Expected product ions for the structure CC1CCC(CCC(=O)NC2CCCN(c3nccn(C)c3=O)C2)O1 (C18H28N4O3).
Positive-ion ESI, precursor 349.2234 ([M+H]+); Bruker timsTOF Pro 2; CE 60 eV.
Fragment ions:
-----
• 164.082 , 1000 C8H10N3O+
• 138.067 , 602 C6H8N3O+
• 192.114 , 412 C10H14N3O+
• 81.070 , 281 C6H9+
• 111.056 , 231 C5H7N2O+
• 95.086 , 184 C7H11+
• 150.067 , 149 C7H8N3O+
• 126.067 , 137 C5H8N3O+
• 79.055 , 114 C6H7+
• 163.084 , 104
• 80.050 , 92 C5H6N+
-----
Collision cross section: 184.0
